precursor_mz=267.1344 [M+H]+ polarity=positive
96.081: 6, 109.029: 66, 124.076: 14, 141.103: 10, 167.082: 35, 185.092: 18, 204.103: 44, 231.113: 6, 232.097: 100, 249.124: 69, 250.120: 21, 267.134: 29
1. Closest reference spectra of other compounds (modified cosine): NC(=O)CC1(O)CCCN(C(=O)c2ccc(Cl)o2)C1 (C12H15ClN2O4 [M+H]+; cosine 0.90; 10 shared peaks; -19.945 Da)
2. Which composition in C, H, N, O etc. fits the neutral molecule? C13H18N2O4
3. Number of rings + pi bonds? 6
4. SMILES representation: Cc1ccc(C(=O)N2CCCC(O)(CC(N)=O)C2)o1
5. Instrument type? Bruker timsTOF Pro 2
6. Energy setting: 20 eV
7. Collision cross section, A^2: 156.4
